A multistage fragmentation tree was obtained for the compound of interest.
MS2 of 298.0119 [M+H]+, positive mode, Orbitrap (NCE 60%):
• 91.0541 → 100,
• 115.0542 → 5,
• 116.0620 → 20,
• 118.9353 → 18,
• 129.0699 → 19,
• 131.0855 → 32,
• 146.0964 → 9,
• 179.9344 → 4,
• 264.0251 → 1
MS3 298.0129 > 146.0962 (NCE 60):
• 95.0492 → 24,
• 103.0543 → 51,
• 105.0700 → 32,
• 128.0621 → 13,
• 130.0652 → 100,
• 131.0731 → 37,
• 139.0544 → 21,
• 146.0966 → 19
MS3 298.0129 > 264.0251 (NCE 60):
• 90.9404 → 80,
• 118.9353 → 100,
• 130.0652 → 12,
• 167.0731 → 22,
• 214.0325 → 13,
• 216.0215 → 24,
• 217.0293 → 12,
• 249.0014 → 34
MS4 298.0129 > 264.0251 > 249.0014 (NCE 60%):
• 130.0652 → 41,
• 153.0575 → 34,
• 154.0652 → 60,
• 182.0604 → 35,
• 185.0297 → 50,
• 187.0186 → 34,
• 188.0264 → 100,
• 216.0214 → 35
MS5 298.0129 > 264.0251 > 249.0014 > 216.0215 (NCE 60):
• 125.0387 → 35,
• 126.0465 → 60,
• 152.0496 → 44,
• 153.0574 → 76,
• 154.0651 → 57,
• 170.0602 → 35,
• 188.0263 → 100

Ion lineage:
C13H13ClNOS2+ -(C3HClOS2)-> C10H12N+
C13H13ClNOS2+ -(H2S)-> C13H11ClNOS+ -(CH3)-> C12H8ClNOS+ -(HS)-> C12H7ClNO+
- What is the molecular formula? C13H12ClNOS2
- Translate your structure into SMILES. c1cccc2c1CCN(c1ssc(=O)c1Cl)C2C
